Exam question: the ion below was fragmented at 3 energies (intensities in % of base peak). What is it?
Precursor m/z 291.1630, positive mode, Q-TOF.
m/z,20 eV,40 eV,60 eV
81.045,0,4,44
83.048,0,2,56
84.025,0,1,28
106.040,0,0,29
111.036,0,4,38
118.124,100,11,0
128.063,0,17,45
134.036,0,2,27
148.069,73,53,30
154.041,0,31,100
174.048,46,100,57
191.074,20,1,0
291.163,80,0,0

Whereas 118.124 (C6H16NO+) is the most intense fragment under gentle conditions, 154.041 (C6H5FN3O+) prevails under harsh ones.
Q: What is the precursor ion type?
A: [M+H]+
Q: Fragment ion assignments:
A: 191.074 C6H9F2N4O+; 174.048 C6H6F2N3O+; 154.041 C6H5FN3O+; 148.069 C5H8F2N3+; 118.124 C6H16NO+; 111.036 C5H4FN2+; 106.040 C5H4N3+; 83.048 C5H7O+
Q: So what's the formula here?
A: C12H20F2N4O2
Q: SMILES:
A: CC(C)(C)C(CO)NC(=O)Nc1ccn(CC(F)F)n1
